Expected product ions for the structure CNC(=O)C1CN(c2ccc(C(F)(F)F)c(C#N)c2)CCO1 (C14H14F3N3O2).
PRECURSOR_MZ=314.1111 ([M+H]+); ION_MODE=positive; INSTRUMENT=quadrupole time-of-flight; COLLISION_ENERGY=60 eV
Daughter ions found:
MODERATE (5-30%): m/z 125.0201, 132.0249, 134.0405, 140.0499, 141.0465, 142.0531, 144.0251, 164.0314, 171.0320, 177.0267, 197.0514, 199.0486, 205.0579
INTENSE (30-100%): m/z 152.0310, 159.0360, 170.0218, 179.0426, 191.0420, 197.0326
Collision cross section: 164.1
